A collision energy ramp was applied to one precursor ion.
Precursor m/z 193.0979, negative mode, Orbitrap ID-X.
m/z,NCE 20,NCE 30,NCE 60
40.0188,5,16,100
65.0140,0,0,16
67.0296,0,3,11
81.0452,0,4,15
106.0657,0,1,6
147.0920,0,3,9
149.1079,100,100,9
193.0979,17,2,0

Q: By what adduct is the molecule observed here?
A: [M-H]-
Q: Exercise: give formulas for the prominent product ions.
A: 149.1079 C9H13N2-; 81.0452 C4H5N2-; 67.0296 C3H3N2-; 65.0140 C3HN2-
Q: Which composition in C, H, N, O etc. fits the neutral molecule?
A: C10H14N2O2
Q: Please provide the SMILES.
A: O=C(O)c1cc(C2CCCCC2)[nH]n1
Q: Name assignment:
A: 3-cyclohexyl-1H-pyrazole-5-carboxylic acid
